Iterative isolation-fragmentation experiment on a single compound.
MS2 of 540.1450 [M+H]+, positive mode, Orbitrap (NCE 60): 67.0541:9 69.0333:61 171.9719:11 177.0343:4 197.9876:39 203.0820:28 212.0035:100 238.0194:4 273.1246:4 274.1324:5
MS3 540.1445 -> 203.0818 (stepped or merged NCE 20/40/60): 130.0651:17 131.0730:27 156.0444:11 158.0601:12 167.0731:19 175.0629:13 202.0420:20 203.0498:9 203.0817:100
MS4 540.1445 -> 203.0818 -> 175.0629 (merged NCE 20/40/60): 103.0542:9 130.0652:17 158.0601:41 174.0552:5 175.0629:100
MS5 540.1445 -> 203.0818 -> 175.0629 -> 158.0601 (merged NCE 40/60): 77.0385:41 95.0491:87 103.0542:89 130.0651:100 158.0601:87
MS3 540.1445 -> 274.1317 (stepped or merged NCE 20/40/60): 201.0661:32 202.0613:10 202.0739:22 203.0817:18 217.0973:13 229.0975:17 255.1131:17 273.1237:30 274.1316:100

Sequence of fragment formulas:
C28H28Cl2N3O4+ -(C17H17Cl2NO2)-> C11H11N2O2+ -(CH2N)-> C10H9NO2+ -(HO)-> C10H8NO+
1. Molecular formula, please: C28H27Cl2N3O4
2. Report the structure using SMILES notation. Cn1cc(C(=O)O)c2ccc(N3CCC(OCc4c(-c5c(Cl)cccc5Cl)noc4C4CC4)CC3)cc21
